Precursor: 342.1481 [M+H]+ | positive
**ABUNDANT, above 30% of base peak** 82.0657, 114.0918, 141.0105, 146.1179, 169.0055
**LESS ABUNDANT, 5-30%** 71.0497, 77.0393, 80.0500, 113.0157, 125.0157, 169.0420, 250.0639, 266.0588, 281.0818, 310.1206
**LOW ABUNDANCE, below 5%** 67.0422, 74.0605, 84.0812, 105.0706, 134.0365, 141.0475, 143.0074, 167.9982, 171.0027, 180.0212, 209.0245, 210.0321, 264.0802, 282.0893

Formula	C17H24ClNO4
Smiles	CCOc1c(Cl)cccc1CC(=O)N1CC(OC)CC1COC
Instrument	Bruker timsTOF Pro 2
Collision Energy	40 eV
Ccs	174.9
